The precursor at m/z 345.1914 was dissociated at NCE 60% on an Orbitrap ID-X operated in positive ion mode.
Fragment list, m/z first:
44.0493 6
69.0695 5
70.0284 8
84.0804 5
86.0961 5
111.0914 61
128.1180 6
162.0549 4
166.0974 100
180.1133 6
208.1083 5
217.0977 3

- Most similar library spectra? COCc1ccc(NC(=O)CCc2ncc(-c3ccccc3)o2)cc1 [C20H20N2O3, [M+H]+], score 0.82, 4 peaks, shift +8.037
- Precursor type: [M+H]+
- Molecular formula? C18H24N4O3
- Write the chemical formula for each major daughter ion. 166.0974 C8H12N3O+, 128.1180 C6H14N3+, 111.0914 C6H11N2+, 70.0284 C3H4NO+, 44.0493 C2H6N+
- Is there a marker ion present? 84.0804 = tetrahydropyridinium (piperidine type)
- Identify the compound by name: N-(4-ethoxyphenyl)-6-oxo-2-(1-piperidinyl)-3,4,5,6-tetrahydro-4-pyrimidinecarboxamide
- Best-matching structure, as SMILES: CCOc1ccc(NC(=O)C2CC(=O)NC(N3CCCCC3)=N2)cc1
